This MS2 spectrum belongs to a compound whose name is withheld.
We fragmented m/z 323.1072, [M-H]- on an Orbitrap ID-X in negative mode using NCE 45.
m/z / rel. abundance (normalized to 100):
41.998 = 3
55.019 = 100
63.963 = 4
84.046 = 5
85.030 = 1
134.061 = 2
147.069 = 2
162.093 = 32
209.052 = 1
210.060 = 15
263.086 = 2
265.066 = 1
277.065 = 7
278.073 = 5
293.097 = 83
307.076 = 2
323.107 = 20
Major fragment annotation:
293.097 C14H17N2O3S-; 277.065 C13H13N2O3S-; 210.060 C10H12NO2S-; 84.046 C4H6NO-; 55.019 C3H3O-
Which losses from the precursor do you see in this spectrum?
CH2O (formaldehyde) to 293.097
Any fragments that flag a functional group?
41.998 = cyanate
Identify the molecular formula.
C15H20N2O4S
Q: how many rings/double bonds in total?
7
Which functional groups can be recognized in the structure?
amide; aniline nitrogen; sulfonamide; benzene ring
Proposed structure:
CC1(C(=O)NS(=O)(=O)c2ccc3c(c2)N(C)CCC3)COC1
